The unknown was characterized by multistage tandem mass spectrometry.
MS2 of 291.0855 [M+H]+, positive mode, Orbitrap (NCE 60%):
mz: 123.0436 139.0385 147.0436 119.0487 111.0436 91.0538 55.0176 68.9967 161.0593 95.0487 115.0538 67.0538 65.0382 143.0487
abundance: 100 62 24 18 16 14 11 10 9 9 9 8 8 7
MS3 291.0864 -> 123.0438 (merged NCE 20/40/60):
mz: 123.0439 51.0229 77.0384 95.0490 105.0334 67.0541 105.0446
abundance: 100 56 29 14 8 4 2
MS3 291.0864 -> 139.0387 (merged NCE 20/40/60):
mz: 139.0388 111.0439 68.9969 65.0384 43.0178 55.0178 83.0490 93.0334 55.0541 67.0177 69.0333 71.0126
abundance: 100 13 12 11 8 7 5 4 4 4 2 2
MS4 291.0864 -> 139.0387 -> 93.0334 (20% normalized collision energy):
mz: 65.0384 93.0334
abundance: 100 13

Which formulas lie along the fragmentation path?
C15H15O6+ -(C8H8O4)-> C7H7O2+
C15H15O6+ -(C8H8O3)-> C7H7O3+ -(CH2O2)-> C6H5O+
Provide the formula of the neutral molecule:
C15H14O6
Chemical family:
Phenylpropanoids and polyketides > Flavonoids > Flavans
NP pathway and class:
Shikimates and Phenylpropanoids > Flavonoids > Flavan-3-ols
Any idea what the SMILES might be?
Oc1cc(O)c2c(c1)OC(c1ccc(O)c(O)c1)C(O)C2
Any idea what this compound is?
(+)-catechin
